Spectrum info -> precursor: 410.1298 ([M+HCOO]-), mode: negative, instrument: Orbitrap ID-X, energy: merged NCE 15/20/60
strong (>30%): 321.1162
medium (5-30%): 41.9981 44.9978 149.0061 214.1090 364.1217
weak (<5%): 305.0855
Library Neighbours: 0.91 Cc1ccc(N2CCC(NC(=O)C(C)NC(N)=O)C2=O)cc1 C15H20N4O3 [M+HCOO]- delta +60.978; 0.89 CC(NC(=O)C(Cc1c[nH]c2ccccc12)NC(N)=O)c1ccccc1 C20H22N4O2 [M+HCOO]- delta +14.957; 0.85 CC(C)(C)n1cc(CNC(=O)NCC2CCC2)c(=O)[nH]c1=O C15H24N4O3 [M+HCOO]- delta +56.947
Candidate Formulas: C14H22F2N3O4P (0.0 ppm), C19H19N5OS (+1.5 ppm), C16H20FN5O2S (-1.6 ppm); 42 CHNOPSFCl formulas within 5 ppm
Formula: C19H19N5OS
Fragments: 305.0855 C17H13N4S-; 149.0061 C8H5OS-; 41.9981 CNO-
Smiles: CCc1c(C#N)c(SC(C(N)=O)c2ccccc2)nc(N(C)C)c1C#N
